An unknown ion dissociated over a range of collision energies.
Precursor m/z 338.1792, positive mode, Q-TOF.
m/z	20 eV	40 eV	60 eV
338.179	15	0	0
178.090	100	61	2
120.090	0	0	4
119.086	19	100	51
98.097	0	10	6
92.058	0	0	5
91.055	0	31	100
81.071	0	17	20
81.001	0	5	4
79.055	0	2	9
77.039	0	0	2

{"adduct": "[M+H]+", "fragments": "178.090 C7H16NO2S+; 119.086 C9H11+; 98.097 C6H12N+; 81.071 C6H9+", "formula": "C18H27NO3S", "smiles": "C1CCCC(S(C)(=O)=O)C1NC(=O)CC(C)(C)c1ccccc1"}
